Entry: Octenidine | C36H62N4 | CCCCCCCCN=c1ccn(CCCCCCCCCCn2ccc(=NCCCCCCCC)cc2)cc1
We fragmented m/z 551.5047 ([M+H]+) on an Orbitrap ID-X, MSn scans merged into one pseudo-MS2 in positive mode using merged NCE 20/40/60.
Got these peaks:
ABUNDANT, 30-100%: 207.1856 [C13H23N2+],345.3262 [C23H41N2+],551.5048 [C36H63N4+] | LESS ABUNDANT, 5-30%: 95.0603 [C5H7N2+],107.0603 [C6H7N2+],108.0681 [C6H8N2+],121.0759 [C7H9N2+],122.0837 [C7H10N2+],135.0916 [C8H11N2+],233.2011 [C15H25N2+],247.2166 [C16H27N2+],261.2323 [C17H29N2+],275.2480 [C18H31N2+],289.2638 [C19H33N2+],303.2796 [C20H35N2+] | LOW ABUNDANCE, 0-5%: 317.2949 [C21H37N2+]
